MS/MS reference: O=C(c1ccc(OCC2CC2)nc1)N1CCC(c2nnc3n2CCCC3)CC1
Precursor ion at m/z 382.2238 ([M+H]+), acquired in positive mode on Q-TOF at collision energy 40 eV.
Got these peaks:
94.0296 4
122.0246 85
124.0879 3
176.0716 37
205.1453 3
207.1613 100
233.1406 15
328.1783 30
382.2252 15
